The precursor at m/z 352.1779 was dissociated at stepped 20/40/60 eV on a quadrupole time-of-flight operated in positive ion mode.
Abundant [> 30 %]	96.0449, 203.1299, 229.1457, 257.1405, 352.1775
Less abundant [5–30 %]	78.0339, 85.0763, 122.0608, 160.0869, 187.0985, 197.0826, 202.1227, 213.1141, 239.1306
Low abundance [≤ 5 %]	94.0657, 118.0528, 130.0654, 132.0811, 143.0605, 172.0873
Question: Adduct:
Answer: [M+H]+
Question: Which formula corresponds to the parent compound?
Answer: C19H21N5O2
Question: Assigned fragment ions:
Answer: 257.1405 C14H17N4O+, 229.1457 C13H17N4+, 203.1299 C11H15N4+
Question: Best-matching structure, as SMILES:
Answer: CC(Oc1cccnc1)C(=O)Nc1ccccc1-c1nc(C(C)C)n[nH]1
